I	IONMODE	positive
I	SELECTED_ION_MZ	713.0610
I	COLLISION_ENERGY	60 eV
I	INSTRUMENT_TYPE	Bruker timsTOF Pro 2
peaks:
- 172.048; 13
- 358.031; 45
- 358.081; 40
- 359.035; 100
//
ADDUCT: [2M+H]+
FORMULA: C16H13BrN4O
SMILES: Cc1ccc(NC(=O)c2ncn(-c3ccccc3)n2)c(Br)c1
